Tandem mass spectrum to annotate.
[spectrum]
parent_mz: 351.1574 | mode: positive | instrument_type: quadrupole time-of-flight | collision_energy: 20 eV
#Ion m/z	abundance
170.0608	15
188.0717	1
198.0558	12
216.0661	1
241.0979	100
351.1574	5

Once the [M+H]+ adduct is accounted for, M = 351.1574 - 1.0073 = 350.1501 Da.
Exam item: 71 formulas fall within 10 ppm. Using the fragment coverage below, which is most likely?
C12H24Cl2N8 +0.1 ppm, 100%
C13H21F3N6S +0.2 ppm, 100%
C18H18N6O2 +2.9 ppm, 100%
Coverage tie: C18H18N6O2 and C12H24Cl2N8. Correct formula C18H18N6O2, mass error +2.9 ppm, RDBE 13.
Consistent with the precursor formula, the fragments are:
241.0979 C14H13N2O2+, loss of C4H6N4
198.0558 C12H8NO2+, loss of C6H11N5
170.0608 C11H8NO+, loss of C7H11N5O
Structural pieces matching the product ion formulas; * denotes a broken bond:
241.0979 *C(C)NC(=O)c1cc(Oc2ccccc2)ccn1
198.0558 *C(=O)c1cc(Oc2ccccc2)ccn1
170.0608 *c1cc(Oc2ccccc2)ccn1
The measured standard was N-[1-(1-cyclopropyl-1H-1,2,3,4-tetrazol-5-yl)ethyl]-4-phenoxypyridine-2-carboxamide (C18H18N6O2), SMILES CC(NC(=O)c1cc(Oc2ccccc2)ccn1)c1nnnn1C1CC1.
